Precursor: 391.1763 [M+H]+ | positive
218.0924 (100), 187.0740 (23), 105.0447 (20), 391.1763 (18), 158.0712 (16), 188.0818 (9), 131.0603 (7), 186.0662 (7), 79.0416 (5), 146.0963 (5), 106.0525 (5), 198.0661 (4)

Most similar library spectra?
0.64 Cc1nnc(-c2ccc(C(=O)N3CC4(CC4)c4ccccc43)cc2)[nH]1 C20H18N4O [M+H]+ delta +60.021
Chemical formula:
C22H22N4O3
Main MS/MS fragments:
218.0924 C11H12N3O2+, 188.0818 C10H10N3O+, 187.0740 C10H9N3O+, 186.0662 C10H8N3O+, 158.0712 C9H8N3+, 146.0963 C10H12N+, 105.0447 C6H5N2+, 79.0416 C5H5N+
Structural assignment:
COCc1cc(=O)n(CC(=O)Nc2ccc3c(c2)CCC3)c(-c2ccncc2)n1
Which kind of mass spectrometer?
Orbitrap ID-X, MSn scans merged into one pseudo-MS2
CE:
stepped or merged NCE 20/40/45/60
